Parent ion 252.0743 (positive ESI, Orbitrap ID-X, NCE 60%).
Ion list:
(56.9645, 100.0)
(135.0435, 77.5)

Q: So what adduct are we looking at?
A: [M+Na]+
Q: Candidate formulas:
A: C12H11N3O2 (-0.2 ppm), C9H15ClF3N (+2.5 ppm), C7H12ClN7 (+3.5 ppm), C7H14F3N3S (-4.3 ppm), C6H17Cl2N5 (-4.5 ppm)
Q: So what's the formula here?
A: C12H11N3O2
Q: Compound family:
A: Organoheterocyclic compounds > Pyridines and derivatives
Q: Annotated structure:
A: COc1cc(C=NO)nc(-c2ccccn2)c1
Q: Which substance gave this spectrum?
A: (E)-4-Methoxy(2,2'-bipyridine)-6-carboxaldehyde oxime
